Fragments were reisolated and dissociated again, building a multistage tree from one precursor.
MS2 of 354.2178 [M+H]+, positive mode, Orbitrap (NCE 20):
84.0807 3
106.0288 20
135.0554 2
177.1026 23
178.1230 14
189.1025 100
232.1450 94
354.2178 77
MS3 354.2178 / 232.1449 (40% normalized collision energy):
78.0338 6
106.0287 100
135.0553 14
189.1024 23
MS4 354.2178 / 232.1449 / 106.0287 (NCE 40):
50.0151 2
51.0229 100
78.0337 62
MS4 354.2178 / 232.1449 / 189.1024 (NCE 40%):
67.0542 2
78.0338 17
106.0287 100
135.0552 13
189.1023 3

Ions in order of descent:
C21H28N3O2+, minus C8H10O gives C13H18N3O+, minus C7H14N2 gives C6H4NO+
C21H28N3O2+, minus C8H10O gives C13H18N3O+, minus C2H5N gives C11H13N2O+
1. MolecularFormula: C21H27N3O2
2. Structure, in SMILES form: Cc1ccc(C)c(OCCNC2CCN(C(=O)c3ccncc3)CC2)c1
